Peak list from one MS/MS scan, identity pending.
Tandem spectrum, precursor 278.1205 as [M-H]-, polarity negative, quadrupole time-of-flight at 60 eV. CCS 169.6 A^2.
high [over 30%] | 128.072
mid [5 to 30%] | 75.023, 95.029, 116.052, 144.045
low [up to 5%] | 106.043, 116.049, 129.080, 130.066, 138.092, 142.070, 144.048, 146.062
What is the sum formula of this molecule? C15H18FNO3. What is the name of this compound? 1-[3-(2-fluorophenyl)propanamido]cyclopentane-1-carboxylic acid. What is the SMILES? O=C(CCc1ccccc1F)NC1(C(=O)O)CCCC1.
